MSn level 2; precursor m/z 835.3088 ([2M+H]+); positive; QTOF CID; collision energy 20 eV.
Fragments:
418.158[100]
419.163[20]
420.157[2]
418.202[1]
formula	C24H23N3O2S
